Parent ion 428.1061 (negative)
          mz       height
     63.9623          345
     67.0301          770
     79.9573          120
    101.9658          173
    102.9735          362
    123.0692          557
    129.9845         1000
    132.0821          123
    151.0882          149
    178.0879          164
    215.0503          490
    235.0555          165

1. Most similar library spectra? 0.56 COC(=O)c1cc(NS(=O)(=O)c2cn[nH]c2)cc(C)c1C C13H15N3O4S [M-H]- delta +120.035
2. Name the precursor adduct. [M+Cl]-
3. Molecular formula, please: C18H23N3O5S
4. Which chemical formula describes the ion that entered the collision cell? C18H23ClN3O5S-
5. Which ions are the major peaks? 235.0555 C11H11N2O2S-, 178.0879 C10H12NO2-, 151.0882 C8H11N2O-, 132.0821 C9H10N-, 79.9573 O3S-, 67.0301 C3H3N2-, 63.9623 O2S-
6. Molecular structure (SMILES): CN(c1cccc(CCC(=O)O)c1)S(=O)(=O)c1cnn(C2CCOCC2)c1
7. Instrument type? Orbitrap ID-X
8. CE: 60% (normalized)
